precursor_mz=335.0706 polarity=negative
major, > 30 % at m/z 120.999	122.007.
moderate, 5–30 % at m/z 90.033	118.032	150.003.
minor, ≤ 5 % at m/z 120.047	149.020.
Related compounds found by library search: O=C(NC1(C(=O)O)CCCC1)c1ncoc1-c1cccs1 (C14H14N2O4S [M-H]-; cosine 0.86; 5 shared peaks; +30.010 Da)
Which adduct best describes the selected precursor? [M-H]-
Candidate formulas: C15H16N2O5S (-0.3 ppm), C9H14F5N4O2P (+1.3 ppm), C10H16F4N2O4S (+3.5 ppm), C8H13F5N6OS (-3.9 ppm); 104 CHNOPSFCl formulas within 10 ppm
What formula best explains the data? C15H16N2O5S
Exam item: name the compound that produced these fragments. 2-[N-(oxan-4-yl)-1-[5-(thiophen-2-yl)-1,3-oxazol-4-yl]formamido]acetic acid
Translate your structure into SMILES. OC(=O)CN(C(=O)c1ncoc1-c1cccs1)C1CCOCC1
Which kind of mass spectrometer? Bruker timsTOF Pro 2
CE: 60 eV
CCS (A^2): 188.2
